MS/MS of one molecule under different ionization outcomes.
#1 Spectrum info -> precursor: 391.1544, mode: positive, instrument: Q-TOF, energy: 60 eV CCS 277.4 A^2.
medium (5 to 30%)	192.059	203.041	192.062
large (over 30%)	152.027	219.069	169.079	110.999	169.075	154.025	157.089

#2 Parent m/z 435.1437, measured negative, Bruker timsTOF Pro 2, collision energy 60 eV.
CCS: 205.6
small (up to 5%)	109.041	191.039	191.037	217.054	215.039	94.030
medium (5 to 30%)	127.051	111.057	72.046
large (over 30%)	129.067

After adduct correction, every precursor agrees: 390.1471 from 391.1544 as [M+H]+, 390.1455 from 435.1437 as [M+HCOO]-.
Based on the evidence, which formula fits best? C19H23ClN4O3. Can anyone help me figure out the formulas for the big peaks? from the [M+H]+ precursor, 219.069 C12H12ClN2+, 110.999 C6H4Cl+. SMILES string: CC(=O)N1CC(O)CC1C(=O)NC(C)c1cnn(-c2ccc(Cl)cc2)c1C.
